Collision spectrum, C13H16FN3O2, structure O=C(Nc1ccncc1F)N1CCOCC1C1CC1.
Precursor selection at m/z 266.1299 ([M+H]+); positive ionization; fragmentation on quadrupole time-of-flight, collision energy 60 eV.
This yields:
mz,intensity,formula
84.0252,130,
86.0609,93,C4H8NO+
96.0255,242,C5H3FN+
97.0330,292,C5H4FN+
111.0361,55,C5H4FN2+
113.0516,999,C5H6FN2+
125.0516,51,
139.0312,994,C6H4FN2O+
Ion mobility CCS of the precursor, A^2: 162.7
